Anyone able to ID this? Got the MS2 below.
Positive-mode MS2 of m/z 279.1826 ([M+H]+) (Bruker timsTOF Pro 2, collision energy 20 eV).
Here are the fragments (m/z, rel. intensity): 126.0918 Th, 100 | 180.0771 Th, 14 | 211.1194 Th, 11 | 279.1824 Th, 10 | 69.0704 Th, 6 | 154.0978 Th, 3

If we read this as [M+H]+, the neutral should be 279.1826 - 1.0073 = 278.1753 Da.
There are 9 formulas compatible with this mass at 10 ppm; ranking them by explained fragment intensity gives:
C12H27N2O3P -2.2 ppm, 100%
C14H22N4O2 +3.8 ppm, 100%
C9H23ClN8 +6.8 ppm, 98%
C9H20F2N8 -9.3 ppm, 82%
C11H23FN4O3 -0.3 ppm, 80%
Parsimony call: C14H22N4O2 (+3.8 ppm, RDBE 6) beats C12H27N2O3P, which covers the fragments equally but needs more heteroatom kinds.
MS2 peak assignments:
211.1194 C9H15N4O2+, loss of C5H8
180.0771 C8H10N3O2+, loss of C6H13N
126.0918 C7H12NO+, loss of C7H11N3O
69.0704 C5H9+, loss of C9H14N4O2
Which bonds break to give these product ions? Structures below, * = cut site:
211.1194 *N(C)C(=O)N1CCC(c2nc(C)no2)C1
180.0771 *C(=O)N1CCC(c2nc(C)no2)C1
126.0918 *C(=O)N(C)C1CCCC1
69.0704 *C1CCCC1
Final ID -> C1(c2nc(C)no2)CCN(C(=O)N(C)C2CCCC2)C1 | C14H22N4O2
